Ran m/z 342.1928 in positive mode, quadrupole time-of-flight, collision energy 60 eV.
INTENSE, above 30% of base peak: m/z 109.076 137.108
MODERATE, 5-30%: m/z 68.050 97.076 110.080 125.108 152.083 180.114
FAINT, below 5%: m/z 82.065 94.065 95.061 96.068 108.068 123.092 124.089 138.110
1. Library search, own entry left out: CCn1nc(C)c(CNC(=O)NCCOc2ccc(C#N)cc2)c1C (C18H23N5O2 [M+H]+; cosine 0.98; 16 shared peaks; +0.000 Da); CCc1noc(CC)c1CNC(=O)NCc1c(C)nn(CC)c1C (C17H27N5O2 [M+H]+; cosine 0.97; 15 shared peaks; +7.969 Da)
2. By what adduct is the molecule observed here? [M+H-H2O]+
3. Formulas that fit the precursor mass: C18H25N5O3 (+1.0 ppm), C14H30FNO8 (+1.5 ppm), C16H27F2N5S (+1.6 ppm), C18H33NO2S2 (+2.3 ppm); 40 CHNOPSFCl formulas within 10 ppm
4. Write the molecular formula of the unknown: C18H25N5O3
5. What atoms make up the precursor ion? C18H24N5O2+
6. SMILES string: CCN1CCOC(CNC(=O)c2cc(C3CC3)on2)C1c1ccnn1C
